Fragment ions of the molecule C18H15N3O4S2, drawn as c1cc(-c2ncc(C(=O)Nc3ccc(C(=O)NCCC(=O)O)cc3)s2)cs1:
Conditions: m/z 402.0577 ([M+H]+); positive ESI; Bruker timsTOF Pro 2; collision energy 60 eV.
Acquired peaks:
strong (>30%): 165.979
medium (5-30%): 122.006 167.974 193.973
weak (<5%): 121.029 195.970
